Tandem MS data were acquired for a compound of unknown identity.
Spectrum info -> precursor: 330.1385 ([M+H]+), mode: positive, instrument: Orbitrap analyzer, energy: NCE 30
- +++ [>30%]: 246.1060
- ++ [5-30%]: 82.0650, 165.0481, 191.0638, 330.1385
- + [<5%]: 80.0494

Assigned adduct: [M+H]+. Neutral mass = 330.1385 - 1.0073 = 329.1312 Da.
The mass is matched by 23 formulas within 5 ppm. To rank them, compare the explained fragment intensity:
C16H19N5OS +0.6 ppm, 100%
C11H22F2N3O4P -1.1 ppm, 100%
C15H21ClFN3O2 +1.8 ppm, 100%
Tie-break: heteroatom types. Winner C16H19N5OS (+0.6 ppm, RDBE 10); runner-up C11H22F2N3O4P needs more element kinds.
Explaining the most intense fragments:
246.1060 C13H16N3S+, loss of C3H4N2O
191.0638 C10H11N2S+, loss of C6H9N3O
165.0481 C8H9N2S+, loss of C8H11N3O
82.0650 C5H8N+, loss of C11H12N4OS
All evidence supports C16H19N5OS with the connectivity Cc1nnc(CN2CCN(c3nc4c(C)cccc4s3)CC2)o1.
